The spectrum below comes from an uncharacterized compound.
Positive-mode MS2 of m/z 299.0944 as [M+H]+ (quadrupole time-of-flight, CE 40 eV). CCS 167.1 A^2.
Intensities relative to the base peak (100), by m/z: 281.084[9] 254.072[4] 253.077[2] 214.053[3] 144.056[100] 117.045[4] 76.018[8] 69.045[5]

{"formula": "C15H11FN4O2", "smiles": "O=C(Nc1cc(F)ccc1O)c1cc(-n2cccn2)ccn1"}
